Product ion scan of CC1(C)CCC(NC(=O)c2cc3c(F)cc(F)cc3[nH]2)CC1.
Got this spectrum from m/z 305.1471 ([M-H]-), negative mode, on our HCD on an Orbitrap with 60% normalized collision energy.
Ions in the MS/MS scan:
152.032 100 C8H4F2N-
132.025 14 C8H3FN-
